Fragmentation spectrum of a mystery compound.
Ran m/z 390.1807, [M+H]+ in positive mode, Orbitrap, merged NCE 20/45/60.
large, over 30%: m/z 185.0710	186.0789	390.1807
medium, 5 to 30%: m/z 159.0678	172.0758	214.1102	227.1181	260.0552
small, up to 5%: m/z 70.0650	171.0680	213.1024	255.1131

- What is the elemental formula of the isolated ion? C23H24N3O3+
- what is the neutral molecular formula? C23H23N3O3
- Does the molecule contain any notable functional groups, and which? amide, ketone, benzene ring, pyridine, pyrrolidine
- Canonical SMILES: CC(=O)c1ccc(NC(=O)COc2cccc3ccc(N4CCCC4)nc23)cc1
